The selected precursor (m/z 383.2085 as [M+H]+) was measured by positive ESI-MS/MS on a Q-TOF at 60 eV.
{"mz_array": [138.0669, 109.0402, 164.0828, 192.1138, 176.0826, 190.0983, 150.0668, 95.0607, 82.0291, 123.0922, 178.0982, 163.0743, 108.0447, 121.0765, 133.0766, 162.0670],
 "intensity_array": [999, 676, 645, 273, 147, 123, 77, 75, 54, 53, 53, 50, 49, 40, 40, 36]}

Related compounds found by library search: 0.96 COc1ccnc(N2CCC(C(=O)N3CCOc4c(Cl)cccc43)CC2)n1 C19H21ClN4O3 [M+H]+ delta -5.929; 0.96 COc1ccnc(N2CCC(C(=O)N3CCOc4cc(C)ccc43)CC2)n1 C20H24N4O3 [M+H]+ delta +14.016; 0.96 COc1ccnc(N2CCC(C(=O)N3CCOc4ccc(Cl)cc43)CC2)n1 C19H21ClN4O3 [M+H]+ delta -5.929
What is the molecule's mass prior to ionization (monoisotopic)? 382.2005
What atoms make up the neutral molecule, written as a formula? C21H26N4O3
Molecular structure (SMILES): CCC1CN(C(=O)C2CCN(c3nccc(OC)n3)CC2)c2ccccc2O1
Name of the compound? 2-ethyl-4-[1-(4-methoxypyrimidin-2-yl)piperidine-4-carbonyl]-3,4-dihydro-2H-1,4-benzoxazine
